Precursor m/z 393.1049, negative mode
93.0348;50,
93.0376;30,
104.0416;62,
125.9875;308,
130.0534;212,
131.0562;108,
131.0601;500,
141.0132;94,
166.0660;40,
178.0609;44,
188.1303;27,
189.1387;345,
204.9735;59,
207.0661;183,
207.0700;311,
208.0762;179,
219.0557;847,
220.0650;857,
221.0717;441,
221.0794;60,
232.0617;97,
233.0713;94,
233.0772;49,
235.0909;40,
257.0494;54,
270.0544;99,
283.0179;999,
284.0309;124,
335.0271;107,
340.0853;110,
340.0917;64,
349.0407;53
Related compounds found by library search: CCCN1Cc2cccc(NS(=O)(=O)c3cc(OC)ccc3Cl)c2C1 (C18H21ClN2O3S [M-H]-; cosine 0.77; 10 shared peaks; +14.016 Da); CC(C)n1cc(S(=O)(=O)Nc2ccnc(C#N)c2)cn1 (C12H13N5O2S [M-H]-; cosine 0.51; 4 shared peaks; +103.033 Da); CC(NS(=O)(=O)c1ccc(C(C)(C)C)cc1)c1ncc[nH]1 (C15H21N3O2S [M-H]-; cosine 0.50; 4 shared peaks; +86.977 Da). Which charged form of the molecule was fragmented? [M-H]-. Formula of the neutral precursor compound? C19H23ClN2O3S. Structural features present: methoxy, tertiary amine, aniline nitrogen, sulfonamide, benzene ring, aryl chloride. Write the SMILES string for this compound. CCCCN1Cc2cccc(NS(=O)(=O)c3cc(OC)ccc3Cl)c2C1. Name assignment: N-(2-butyl-2,3-dihydro-1H-isoindol-4-yl)-2-chloro-5-methoxybenzene-1-sulfonamide. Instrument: Bruker timsTOF Pro 2. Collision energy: 60 eV. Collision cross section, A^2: 193.2.
